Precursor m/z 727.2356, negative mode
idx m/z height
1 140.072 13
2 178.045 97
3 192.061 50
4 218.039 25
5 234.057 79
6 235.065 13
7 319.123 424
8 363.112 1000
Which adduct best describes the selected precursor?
[2M-H]-
Which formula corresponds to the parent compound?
C16H20N4O4S
Composition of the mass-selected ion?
C32H39N8O8S2-
Assign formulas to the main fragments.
319.123 C15H19N4O2S-, 178.045 C8H8N3S-
Degrees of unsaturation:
9
What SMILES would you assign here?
Cc1nc(-c2cnn(C)c2)sc1C(=O)N(CC(=O)O)C1CCOCC1
MS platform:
Bruker timsTOF Pro 2
Energy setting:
stepped 20/40/60 eV
Collision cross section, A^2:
261.7
